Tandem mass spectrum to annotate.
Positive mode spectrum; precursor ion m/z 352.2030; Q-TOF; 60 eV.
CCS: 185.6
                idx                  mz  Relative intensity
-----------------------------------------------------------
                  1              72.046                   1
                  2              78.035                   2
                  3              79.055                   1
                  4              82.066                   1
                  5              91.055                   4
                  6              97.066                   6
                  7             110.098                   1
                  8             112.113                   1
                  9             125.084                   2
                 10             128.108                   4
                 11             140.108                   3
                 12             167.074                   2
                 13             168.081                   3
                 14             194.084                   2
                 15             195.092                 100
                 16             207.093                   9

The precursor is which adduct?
[M+H]+
Elemental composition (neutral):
C21H25N3O2
Structure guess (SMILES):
CN(Cc1c(-c2ccccc2)nc2ccccn12)CC1(O)CCOCC1
